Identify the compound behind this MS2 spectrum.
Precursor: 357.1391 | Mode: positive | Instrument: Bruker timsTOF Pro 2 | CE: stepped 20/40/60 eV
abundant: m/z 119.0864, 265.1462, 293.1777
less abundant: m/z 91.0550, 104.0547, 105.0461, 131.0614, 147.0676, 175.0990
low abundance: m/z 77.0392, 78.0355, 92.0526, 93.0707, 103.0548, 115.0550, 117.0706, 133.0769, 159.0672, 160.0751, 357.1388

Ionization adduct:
[M+H]+
Formula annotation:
C18H20N4O2S
SMILES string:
CCn1c(-c2ccccn2)nnc1S(=O)(=O)Cc1ccc(C)c(C)c1
Chemical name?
2-{5-[(3,4-dimethylphenyl)methanesulfonyl]-4-ethyl-4H-1,2,4-triazol-3-yl}pyridine
